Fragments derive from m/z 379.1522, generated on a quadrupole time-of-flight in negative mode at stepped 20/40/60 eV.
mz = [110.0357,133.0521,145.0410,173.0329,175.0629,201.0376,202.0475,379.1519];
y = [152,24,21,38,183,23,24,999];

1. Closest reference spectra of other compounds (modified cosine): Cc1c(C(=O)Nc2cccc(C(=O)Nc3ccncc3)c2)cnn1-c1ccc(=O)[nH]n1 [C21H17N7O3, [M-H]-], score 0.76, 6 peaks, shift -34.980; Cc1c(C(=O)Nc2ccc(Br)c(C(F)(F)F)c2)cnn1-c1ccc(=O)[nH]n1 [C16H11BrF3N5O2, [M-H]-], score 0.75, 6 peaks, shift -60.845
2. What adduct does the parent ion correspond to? [M-H]-
3. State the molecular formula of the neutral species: C19H20N6O3
4. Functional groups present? amide, benzene ring, pyrazole
5. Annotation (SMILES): CCC(=O)Nc1ccc(C)c(NC(=O)c2cnn(-c3ccc(=O)[nH]n3)c2C)c1
